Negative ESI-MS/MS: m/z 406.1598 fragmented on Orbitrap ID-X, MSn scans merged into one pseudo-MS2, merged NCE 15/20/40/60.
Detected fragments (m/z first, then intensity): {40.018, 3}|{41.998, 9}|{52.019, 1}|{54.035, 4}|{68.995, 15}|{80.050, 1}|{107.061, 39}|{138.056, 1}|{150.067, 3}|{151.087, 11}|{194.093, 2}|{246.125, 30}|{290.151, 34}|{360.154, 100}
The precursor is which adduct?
[M+HCOO]-
Assigned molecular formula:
C16H22F3N3O3
Putative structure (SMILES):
CC1Cc2c(C(=O)NC3CCC(O)(C(F)(F)F)CC3)n[nH]c2C(C)O1
